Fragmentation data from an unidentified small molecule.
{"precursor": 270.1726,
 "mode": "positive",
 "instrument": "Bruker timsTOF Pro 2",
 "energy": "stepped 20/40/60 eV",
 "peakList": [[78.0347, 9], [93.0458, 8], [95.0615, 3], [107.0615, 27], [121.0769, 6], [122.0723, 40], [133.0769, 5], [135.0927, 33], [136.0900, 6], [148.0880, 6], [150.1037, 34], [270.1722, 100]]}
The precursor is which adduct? [M+H]+. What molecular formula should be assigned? C15H19N5. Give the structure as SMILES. Cc1cnc(N2CCCN(c3ccccn3)CC2)nc1.
